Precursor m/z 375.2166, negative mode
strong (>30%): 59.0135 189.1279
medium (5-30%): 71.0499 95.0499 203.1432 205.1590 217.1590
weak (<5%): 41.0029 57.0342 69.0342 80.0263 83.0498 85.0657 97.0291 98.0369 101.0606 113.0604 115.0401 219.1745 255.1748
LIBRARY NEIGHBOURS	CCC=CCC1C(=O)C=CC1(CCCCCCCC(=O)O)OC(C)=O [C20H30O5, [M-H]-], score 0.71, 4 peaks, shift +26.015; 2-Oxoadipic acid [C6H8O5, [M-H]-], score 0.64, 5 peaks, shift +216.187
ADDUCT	[M-H]-
CANDIDATE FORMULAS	C12H30F2N6O5 (-1.9 ppm), C22H32O5 (-2.9 ppm), C18H28N6O3 (+4.2 ppm); 18 CHNOPSFCl formulas within 5 ppm
FORMULA	C22H32O5
RDBE	7
CLASS	Diterpenoids
GROUPS	carboxylic acid; ester; ketone
SMILES	CC(=O)OCC(=CC(=O)O)CCC1C(C)=CC(=O)C2C(C)(C)CCCC12C
NAME	16-Acetoxy-6-oxo-7,13-labdadien-15-oic acid
REPORTED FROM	Acritopappus confertus
INSTRUMENT	Orbitrap ID-X
COLLISION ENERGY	60% (normalized)
